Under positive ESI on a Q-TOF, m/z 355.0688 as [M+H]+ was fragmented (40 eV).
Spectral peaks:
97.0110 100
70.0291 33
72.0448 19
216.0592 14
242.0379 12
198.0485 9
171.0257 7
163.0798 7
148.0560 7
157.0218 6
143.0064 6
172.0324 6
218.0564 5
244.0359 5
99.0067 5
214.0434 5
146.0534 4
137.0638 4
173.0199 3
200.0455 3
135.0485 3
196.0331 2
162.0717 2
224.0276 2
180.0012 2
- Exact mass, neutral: 354.0605
- Can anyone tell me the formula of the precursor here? C16H17ClFN2O2S+
- Major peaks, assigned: 242.0379 C11H10ClFNO2+; 216.0592 C10H12ClFNO+; 198.0485 C10H10ClFN+; 157.0218 C8H7ClF+; 148.0560 C9H7FN+; 97.0110 C5H5S+; 72.0448 C3H6NO+; 70.0291 C3H4NO+
- Composition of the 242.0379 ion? C11H10ClFNO2+
- To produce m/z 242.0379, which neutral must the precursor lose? C5H7NS
- Molecular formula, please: C16H16ClFN2O2S
- IHD? 9
- Substructures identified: urea; benzene ring; morpholine; thiophene; aryl fluoride; aryl chloride
- Give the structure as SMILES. c1ccc(CNC(=O)N2CCOC(c3ccc(F)c(Cl)c3)C2)s1
